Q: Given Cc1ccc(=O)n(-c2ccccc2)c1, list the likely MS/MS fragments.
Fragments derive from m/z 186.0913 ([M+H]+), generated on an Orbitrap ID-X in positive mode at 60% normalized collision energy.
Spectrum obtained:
143.0728 (13, C10H9N+), 115.0540 (8), 110.0598 (61, C6H8NO+), 95.0489 (42), 92.0492 (32, C6H6N+), 77.0383 (14, C6H5+), 65.0383 (100), 51.0228 (15)
